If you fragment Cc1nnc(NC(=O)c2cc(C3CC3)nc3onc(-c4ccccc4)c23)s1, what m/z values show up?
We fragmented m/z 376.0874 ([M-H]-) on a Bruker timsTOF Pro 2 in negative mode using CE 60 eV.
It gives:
| peak_mz | Rel. Int. | Annotation |
| ---: | ---: | ---: |
| 104.051 | 26 |  |
| 115.031 | 100 |  |
| 117.046 | 22 |  |
| 129.046 | 55 | C8H5N2- |
| 132.046 | 32 |  |
| 144.046 | 80 | C9H6NO- |
| 235.088 | 64 | C15H11N2O- |
| 303.088 | 26 |  |
